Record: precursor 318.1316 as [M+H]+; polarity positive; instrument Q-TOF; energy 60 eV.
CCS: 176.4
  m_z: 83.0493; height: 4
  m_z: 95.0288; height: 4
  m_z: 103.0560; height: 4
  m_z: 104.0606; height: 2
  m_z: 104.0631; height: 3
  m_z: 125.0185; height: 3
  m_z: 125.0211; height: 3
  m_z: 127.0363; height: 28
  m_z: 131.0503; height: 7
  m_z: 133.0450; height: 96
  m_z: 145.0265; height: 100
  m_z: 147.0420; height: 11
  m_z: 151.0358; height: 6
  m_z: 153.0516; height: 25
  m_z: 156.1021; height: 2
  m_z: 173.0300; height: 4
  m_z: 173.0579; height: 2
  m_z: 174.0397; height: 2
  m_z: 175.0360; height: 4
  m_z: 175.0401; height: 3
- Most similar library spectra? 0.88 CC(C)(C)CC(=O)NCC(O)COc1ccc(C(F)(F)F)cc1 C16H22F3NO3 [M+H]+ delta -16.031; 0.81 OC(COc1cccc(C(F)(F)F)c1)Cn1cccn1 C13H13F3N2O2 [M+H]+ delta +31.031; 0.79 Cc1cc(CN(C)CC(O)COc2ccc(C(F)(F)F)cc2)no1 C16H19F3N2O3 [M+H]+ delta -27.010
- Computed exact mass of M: 317.1239
- what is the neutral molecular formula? C15H18F3NO3
- Main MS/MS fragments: 175.0360 C8H6F3O+, 153.0516 C9H7F2+, 151.0358 C9H5F2+, 147.0420 C7H6F3+, 145.0265 C7H4F3+, 83.0493 C5H7O+
- Which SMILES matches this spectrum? O=C(NCC(O)COc1ccc(C(F)(F)F)cc1)C1CCC1
